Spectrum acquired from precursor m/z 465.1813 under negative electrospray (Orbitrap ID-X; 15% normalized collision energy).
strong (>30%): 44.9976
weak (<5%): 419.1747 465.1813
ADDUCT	[M+HCOO]-
CANDIDATE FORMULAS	C20H28N4O4S (-0.1 ppm), C20H34ClFN2S2 (-1.2 ppm), C28H24N2O2 (-1.6 ppm), C14H31Cl2FN6O3 (+2.9 ppm), C21H29FN4S2 (+3.2 ppm); 74 CHNOPSFCl formulas within 5 ppm
FORMULA	C20H28N4O4S
FRAGMENTS	419.1747 C20H27N4O4S-
NAME	N-[(4-ETHOXYPHENYL)METHYL]-1-[(1-ETHYL-1H-IMIDAZOL-4-YL)SULFONYL]PIPERIDINE-4-CARBOXAMIDE
SMILES	O=C(NCc1ccc(OCC)cc1)C1CCN(S(=O)(=O)c2cn(CC)cn2)CC1
